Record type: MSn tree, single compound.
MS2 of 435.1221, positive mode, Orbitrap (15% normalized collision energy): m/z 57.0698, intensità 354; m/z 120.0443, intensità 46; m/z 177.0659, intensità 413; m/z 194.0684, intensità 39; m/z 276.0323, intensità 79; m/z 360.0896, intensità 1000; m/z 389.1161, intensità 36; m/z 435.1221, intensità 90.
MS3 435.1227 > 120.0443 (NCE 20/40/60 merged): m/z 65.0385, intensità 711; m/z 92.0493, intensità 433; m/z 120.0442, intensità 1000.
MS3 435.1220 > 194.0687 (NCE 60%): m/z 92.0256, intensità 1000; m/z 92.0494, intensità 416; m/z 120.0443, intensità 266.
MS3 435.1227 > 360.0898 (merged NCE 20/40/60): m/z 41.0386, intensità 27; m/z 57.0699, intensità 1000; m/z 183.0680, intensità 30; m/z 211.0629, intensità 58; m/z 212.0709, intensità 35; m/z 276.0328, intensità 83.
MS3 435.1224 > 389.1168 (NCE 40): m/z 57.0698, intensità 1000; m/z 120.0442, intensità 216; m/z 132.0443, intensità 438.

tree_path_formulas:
C20H23N2O7S+ -(C13H17NO6S)-> C7H6NO+
C20H23N2O7S+ -(C11H13O4S)-> C9H10N2O3+
C20H23N2O7S+ -(C2H5NO2)-> C18H18NO5S+
C20H23N2O7S+ -(CH2O2)-> C19H21N2O5S+
{"adduct": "[M+H]+", "formula": "C20H22N2O7S", "class": "Benzene and substituted derivatives / Benzoic acids and derivatives", "name": "Sivelestat", "smiles": "CC(C)(C)C(=O)Oc1ccc(S(=O)(=O)Nc2ccccc2C(=O)NCC(=O)O)cc1"}
